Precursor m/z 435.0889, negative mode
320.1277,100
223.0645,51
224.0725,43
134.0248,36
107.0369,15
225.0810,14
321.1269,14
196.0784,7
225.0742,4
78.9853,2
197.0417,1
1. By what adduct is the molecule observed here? [M+Cl]-
2. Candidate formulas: C12H14F6N8O (+0.1 ppm), C19H20N4O4S (-2.6 ppm), C14H15F3N8O3 (-6.1 ppm), C14H17F5N4O4 (+6.3 ppm), C10H25N8O3PS2 (-8.4 ppm); 182 CHNOPSFCl formulas within 10 ppm
3. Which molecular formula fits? C19H20N4O4S
4. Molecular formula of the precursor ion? C19H20ClN4O4S-
5. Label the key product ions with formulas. 320.1277 C18H16N4O2-, 224.0725 C14H10NO2-, 196.0784 C13H10NO-, 134.0248 C7H4NO2-
6. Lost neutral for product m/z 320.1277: CH4ClO2S
7. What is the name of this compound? 4-(methanesulfonylmethyl)-N-{3-[2-(1H-1,2,4-triazol-1-yl)ethoxy]phenyl}benzamide
8. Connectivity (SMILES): CS(=O)(=O)Cc1ccc(C(=O)Nc2cccc(OCCn3cncn3)c2)cc1
9. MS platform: Bruker timsTOF Pro 2
10. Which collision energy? 60 eV
11. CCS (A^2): 284.4
